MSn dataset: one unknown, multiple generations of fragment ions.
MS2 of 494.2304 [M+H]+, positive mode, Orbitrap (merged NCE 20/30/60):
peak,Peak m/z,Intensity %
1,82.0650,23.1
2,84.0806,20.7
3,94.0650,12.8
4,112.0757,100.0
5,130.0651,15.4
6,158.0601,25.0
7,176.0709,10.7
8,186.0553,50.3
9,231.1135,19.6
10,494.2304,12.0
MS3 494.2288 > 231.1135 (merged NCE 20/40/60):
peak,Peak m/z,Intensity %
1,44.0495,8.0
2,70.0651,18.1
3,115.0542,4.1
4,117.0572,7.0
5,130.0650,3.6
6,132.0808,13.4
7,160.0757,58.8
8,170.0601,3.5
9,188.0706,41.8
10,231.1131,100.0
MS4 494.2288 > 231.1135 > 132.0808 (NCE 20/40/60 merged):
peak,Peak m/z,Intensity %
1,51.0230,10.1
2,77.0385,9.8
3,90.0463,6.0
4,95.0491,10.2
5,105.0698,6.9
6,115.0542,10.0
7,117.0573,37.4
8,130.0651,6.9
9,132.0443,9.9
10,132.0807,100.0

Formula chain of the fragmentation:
C28H28N7O2+ -(C15H13N5)-> C13H15N2O2+ -(C4H5NO2)-> C9H10N+
Formula	C28H27N7O2
Smiles	c1(-c2cccnc2)ccnc(Nc2ccc(NC(=O)c3cccc(NC(=O)C=CCN(C)C)c3)cc2)n1
Name	JNK-IN-7
